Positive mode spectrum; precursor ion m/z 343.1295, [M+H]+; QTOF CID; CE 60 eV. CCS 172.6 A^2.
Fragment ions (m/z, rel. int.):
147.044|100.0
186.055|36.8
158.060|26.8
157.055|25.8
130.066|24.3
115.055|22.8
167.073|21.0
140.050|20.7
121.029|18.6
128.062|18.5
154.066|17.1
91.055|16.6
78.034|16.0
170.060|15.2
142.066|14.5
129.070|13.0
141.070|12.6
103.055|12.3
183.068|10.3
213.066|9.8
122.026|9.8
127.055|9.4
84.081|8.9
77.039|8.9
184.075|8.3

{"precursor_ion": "C18H19N2O5+", "formula": "C18H18N2O5", "name": "5-{[(2,3-dihydro-1,4-benzodioxin-2-yl)methyl](ethyl)carbamoyl}pyridine-2-carboxylic acid", "smiles": "CCN(CC1COc2ccccc2O1)C(=O)c1ccc(C(=O)O)nc1"}
